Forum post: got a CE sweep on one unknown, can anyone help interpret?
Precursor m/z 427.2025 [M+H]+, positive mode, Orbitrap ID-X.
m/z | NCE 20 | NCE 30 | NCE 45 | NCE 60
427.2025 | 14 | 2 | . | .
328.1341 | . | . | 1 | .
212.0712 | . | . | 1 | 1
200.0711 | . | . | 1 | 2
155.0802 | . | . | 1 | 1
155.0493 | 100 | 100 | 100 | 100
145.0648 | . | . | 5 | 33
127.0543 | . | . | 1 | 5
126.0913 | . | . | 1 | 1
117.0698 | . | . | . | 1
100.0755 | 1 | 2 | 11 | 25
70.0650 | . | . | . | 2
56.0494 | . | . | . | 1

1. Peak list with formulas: 155.0493 C11H7O+, 100.0755 C5H10NO+
2. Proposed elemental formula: C27H26N2O3
3. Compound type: Naphthoylindoles
4. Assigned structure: O1CC(CN2CCOCC2)n2c(C)c(C(=O)c3cccc4ccccc34)c3cccc1c32
